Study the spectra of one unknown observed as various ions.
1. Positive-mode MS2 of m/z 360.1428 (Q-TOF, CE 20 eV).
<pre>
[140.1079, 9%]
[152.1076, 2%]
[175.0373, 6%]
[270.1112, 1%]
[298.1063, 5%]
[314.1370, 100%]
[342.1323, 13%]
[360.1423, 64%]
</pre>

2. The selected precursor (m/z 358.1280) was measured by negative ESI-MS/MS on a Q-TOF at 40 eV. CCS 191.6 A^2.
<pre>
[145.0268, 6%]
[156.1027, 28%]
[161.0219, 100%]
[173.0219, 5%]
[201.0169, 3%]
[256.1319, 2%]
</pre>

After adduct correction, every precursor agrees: 359.1355 from 360.1428 as [M+H]+; 359.1353 from 358.1280 as [M-H]-.
Formula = C17H20F3NO4
Fragments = from the [M+H]+ precursor, 342.1323 C17H19F3NO3+; 314.1370 C16H19F3NO2+; 175.0373 C8H6F3O+; 140.1079 C8H14NO+
Smiles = C1CCC(CCC(=O)O)CN1C(=O)COc1cccc(C(F)(F)F)c1
